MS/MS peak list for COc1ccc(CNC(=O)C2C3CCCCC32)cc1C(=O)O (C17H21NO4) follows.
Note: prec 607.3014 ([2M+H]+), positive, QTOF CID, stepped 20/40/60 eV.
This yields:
> (304.1552 100)
> (286.1446 65)
> (165.0556 72)
> (135.0442 5)
> (133.0296 5)
> (123.0811 8)
Collision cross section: 239.5
